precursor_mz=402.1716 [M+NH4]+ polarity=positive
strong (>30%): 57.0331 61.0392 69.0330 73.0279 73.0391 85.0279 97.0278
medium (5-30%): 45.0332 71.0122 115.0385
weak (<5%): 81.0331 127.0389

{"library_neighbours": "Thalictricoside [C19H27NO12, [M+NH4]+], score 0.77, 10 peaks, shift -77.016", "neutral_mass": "384.1380", "formula": "C13H24N2O11", "class": "Organooxygen compounds", "np_class": "Alkaloids > Pseudoalkaloids", "name": "Macrozamin", "smiles": "C[N+]([O-])=NCOC1OC(COC2OCC(O)C(O)C2O)C(O)C(O)C1O", "main_family": "Zamiaceae", "instrument": "Orbitrap ID-X", "collision_energy": "NCE 60"}
